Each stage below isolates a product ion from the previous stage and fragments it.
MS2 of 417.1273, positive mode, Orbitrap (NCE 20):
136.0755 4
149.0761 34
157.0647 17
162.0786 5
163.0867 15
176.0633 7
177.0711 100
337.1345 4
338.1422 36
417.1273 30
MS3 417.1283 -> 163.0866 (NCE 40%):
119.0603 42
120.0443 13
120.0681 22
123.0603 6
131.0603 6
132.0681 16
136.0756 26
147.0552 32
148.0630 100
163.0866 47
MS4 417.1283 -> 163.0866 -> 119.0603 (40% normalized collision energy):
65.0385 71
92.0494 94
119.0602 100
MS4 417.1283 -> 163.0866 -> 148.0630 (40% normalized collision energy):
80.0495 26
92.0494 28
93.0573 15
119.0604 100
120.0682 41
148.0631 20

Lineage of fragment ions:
C21H22FN2O4S+ -(C12H11FO3S)-> C9H11N2O+ -(C2H4O)-> C7H7N2+
C21H22FN2O4S+ -(C12H11FO3S)-> C9H11N2O+ -(CH3)-> C8H8N2O+
Q: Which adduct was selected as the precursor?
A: [M+H]+
Q: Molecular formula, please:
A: C21H21FN2O4S
Q: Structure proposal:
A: COc1cc(Cc2noc(C3(Cc4ccccc4F)CC3)n2)ccc1S(C)(=O)=O
